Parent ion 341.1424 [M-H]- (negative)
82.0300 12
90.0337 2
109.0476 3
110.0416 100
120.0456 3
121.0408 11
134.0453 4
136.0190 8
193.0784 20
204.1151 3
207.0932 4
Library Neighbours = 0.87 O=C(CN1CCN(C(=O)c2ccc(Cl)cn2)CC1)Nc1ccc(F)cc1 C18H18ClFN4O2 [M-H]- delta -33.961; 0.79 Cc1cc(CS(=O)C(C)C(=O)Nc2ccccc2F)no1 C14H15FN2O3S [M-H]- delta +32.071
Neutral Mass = 342.1492
Formula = C18H19FN4O2
Precursor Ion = C18H18FN4O2-
Smiles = c1cc(F)ccc1NC(=O)CN1CCN(C(=O)c2ccccn2)CC1
Instrument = Bruker timsTOF Pro 2
Collision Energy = 40 eV
Ccs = 187.7
